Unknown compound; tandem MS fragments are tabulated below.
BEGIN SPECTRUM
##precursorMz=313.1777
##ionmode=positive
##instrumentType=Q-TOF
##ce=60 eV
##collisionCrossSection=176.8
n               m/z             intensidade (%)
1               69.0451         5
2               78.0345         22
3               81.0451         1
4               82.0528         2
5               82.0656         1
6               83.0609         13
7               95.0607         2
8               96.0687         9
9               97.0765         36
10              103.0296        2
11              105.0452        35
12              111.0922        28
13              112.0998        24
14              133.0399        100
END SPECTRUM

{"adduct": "[M+H]+", "neutral_mass": "312.1699", "precursor_ion": "C16H21N6O+", "fragments": "133.0399 C7H5N2O+; 105.0452 C6H5N2+; 97.0765 C5H9N2+", "formula": "C16H20N6O", "rdbe": "10", "groups": "amide, tertiary amine, nitrile, piperazine, imidazole", "smiles": "CCN1CCN(C(=O)c2cc(C#N)cn2C)CC1c1ncc[nH]1"}
